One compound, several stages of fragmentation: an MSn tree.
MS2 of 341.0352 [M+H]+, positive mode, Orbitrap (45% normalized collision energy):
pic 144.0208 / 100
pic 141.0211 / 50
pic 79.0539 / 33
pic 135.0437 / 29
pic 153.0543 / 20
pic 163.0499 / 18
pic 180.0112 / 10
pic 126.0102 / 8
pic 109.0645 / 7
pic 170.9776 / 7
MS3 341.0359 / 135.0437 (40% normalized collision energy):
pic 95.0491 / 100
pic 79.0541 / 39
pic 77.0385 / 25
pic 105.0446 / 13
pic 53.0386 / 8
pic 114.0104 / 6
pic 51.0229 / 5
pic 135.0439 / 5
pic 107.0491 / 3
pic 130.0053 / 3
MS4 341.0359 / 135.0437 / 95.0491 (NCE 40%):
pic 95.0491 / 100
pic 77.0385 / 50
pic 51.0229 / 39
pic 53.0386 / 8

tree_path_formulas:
C14H14ClN2O4S+, minus C6H7ClN2O2S gives C8H7O2+, minus C2O gives C6H7O+
FORMULA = C14H13ClN2O4S
SMILES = c1c(Cl)ccnc1CNS(=O)(=O)c1ccc(C(=O)O)c(C)c1
NAME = 4-{[(4-chloropyridin-2-yl)methyl]sulfamoyl}-2-methylbenzoic acid
